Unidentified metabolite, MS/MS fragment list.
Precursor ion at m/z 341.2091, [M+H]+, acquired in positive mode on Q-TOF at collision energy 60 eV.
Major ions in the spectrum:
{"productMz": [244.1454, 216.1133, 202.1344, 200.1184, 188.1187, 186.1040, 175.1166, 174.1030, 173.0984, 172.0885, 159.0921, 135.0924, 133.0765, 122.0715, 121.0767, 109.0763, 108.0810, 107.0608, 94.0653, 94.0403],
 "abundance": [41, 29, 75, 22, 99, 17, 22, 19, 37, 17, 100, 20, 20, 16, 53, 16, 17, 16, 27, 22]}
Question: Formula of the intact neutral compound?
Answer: C18H24N6O
Question: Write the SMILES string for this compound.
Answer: CCn1cnnc1C1CN(c2nc(C3CC3)nc3c2CCC3)CCO1
Question: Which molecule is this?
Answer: 4-{2-cyclopropyl-5H,6H,7H-cyclopenta[d]pyrimidin-4-yl}-2-(4-ethyl-4H-1,2,4-triazol-3-yl)morpholine
